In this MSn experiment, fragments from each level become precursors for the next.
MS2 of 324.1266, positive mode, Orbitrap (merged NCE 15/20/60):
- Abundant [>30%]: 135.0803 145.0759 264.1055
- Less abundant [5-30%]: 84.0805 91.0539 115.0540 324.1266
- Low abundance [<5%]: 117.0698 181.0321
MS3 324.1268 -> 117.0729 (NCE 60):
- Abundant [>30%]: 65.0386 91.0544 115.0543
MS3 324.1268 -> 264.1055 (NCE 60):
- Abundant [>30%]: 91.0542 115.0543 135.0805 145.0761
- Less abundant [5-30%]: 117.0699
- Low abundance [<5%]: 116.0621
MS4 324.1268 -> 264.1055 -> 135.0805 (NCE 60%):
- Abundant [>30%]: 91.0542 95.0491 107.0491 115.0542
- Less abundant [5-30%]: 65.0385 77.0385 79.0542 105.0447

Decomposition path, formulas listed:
C16H22NO4S+ -(C2H4O2)-> C14H18NO2S+
1. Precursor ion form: [M+H]+
2. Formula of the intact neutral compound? C16H21NO4S
3. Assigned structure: O=C(O)CC1CCCCN1S(=O)(=O)c1ccc2c(c1)CCC2
